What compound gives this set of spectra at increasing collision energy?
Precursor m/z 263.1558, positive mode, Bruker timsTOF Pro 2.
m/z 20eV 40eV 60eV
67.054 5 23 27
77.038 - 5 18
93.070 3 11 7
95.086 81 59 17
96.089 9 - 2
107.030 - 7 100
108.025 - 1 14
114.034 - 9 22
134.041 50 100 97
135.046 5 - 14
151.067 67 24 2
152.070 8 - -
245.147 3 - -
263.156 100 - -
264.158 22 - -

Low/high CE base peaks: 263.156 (C15H20FN2O+) / 107.030 (C7H4F+).
What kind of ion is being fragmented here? [M+H]+
Identify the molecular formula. C15H19FN2O
Predicted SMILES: N#Cc1cc(CNC2CCCCC2CO)ccc1F
